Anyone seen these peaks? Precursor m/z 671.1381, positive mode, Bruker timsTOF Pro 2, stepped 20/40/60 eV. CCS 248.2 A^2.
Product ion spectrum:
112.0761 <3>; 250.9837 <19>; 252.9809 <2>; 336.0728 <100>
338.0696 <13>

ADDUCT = [2M+H]+
FORMULA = C16H17NO3S2
FRAGMENTS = 336.0728 C16H18NO3S2+, 250.9837 C11H7O3S2+
GROUPS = amide, sulfone, benzene ring, piperidine, thiophene
SMILES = c1(S(=O)(=O)c2ccc(C(=O)N3CCCCC3)s2)ccccc1
